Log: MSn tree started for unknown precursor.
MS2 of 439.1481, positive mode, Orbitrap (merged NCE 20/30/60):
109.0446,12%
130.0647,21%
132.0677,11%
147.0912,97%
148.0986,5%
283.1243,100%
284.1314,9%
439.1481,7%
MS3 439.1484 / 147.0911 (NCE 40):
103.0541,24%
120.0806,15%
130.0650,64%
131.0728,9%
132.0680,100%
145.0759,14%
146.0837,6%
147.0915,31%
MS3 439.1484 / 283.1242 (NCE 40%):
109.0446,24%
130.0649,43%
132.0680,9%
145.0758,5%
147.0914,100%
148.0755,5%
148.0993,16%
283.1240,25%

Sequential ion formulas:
C24H24FN2O3S+, minus C15H13FO3S gives C9H11N2+
C24H24FN2O3S+, minus C7H8O2S gives C17H16FN2O+
Precursor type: [M+H]+
What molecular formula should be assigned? C24H23FN2O3S
Assigned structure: Cc1ccc(S(=O)(=O)N2CCCc3cc(NC(=O)Cc4ccc(F)cc4)ccc32)cc1
